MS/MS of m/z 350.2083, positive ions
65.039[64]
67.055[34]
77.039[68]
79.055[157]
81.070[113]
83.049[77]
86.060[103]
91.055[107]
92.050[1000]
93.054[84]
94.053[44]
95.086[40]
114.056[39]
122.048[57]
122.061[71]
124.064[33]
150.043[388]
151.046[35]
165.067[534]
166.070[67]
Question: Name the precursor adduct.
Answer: [M+H]+
Question: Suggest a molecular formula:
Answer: C18H27N3O4
Question: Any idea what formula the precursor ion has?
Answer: C18H28N3O4+
Question: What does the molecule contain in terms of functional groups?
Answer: methoxy, urea, pyridine, morpholine
Question: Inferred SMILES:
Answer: COc1ccc(C)nc1NC(=O)N1CCOCC1CC1CCOCC1
Question: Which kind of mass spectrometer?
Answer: Bruker timsTOF Pro 2
Question: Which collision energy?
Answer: 60 eV
Question: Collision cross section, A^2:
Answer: 185.7
